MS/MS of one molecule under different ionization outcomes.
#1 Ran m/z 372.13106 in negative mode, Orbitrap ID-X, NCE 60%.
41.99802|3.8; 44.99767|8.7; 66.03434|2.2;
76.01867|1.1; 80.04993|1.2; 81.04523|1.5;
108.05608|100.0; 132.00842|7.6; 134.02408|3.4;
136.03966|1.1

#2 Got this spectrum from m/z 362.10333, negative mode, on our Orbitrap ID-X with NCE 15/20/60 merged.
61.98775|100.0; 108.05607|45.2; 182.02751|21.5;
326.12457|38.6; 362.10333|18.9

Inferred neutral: 327.1329 from 372.13106 as [M+HCOO]-; 327.1339 from 362.10333 as [M+Cl]-
Q: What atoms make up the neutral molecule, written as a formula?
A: C16H17N5O3
Q: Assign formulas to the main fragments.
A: from the [M+Cl]- precursor, 326.12457 C16H16N5O3-, 108.05607 C5H6N3-
Q: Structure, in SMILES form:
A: O=C(Nc1ccc2c(c1)OCO2)N1CC(n2cc(C3CC3)nn2)C1
